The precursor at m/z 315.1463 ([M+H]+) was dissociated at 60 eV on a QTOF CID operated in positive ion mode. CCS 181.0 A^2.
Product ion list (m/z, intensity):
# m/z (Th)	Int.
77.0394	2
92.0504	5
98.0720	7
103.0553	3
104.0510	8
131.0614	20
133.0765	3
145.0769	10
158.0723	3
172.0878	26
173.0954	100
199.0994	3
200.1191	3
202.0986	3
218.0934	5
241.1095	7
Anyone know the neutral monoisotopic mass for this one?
314.1379
Deduce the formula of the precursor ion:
C16H19N4O3+
Annotated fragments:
241.1095 C13H13N4O+; 202.0986 C11H12N3O+; 172.0878 C10H10N3+; 98.0720 C4H8N3+
Loss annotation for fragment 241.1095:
C3H6O2
Characteristic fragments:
77.0394 = phenyl
State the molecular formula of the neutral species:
C16H18N4O3
Functional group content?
carboxylic acid, amide, benzene ring
Proposed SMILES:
Cc1nc(C)n(-c2ccc(C(=O)N(CC(=O)O)C3CC3)cc2)n1
